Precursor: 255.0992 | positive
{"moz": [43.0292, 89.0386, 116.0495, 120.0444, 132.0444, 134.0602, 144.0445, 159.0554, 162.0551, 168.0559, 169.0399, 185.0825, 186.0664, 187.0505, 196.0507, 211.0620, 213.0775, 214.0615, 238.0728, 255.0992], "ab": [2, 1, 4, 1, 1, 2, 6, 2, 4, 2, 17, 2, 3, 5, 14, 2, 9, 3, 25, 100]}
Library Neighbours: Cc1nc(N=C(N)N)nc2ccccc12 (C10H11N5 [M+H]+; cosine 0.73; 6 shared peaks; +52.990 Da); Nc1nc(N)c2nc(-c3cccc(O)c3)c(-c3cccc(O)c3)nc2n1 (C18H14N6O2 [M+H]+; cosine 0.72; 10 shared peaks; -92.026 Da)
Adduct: [M+H]+
Candidate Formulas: C12H10N6O (+1.2 ppm), C11H14F4O2 (-4.2 ppm), C11H20ClFOS (+4.6 ppm), C17H12F2 (+4.8 ppm); 12 CHNOPSFCl formulas within 5 ppm
Formula: C12H10N6O
Neutral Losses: H3N (ammonia) to 238.0728
Class: Pteridines and derivatives
Smiles: Nc1nc(N)c2nc(-c3cccc(O)c3)cnc2n1
Instrument: Orbitrap ID-X
Collision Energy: merged NCE 20/60
